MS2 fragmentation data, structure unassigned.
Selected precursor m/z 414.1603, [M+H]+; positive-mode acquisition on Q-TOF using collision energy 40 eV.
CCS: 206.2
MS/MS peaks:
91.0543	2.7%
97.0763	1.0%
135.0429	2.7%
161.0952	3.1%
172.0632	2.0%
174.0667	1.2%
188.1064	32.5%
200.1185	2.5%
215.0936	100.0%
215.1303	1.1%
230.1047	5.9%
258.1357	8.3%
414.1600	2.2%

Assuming [M+H]+, subtracting the adduct gives 414.1603 - 1.0073 = 413.1530 Da for the neutral.
Elemental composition C20H23N5O3S (+2.1 ppm, RDBE 12), picked from 136 formulas within 10 ppm.
Interpretation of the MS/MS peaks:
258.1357 C13H16N5O+, loss of C7H8O2S
230.1047 C11H12N5O+, loss of C9H12O2S
215.0936 C11H11N4O+, loss of C9H13NO2S
Portions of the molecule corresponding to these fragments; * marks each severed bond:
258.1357 *CCNC(=O)Nc1ccc(-n2nc(C)cc2C)nc1
230.1047 *NC(=O)Nc1ccc(-n2nc(C)cc2C)nc1
215.0936 *C(=O)Nc1ccc(-n2nc(C)cc2C)nc1
Identified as Cc1cc(C)n(-c2ccc(NC(=O)NCCS(=O)(=O)Cc3ccccc3)cn2)n1 (molecular formula C20H23N5O3S).
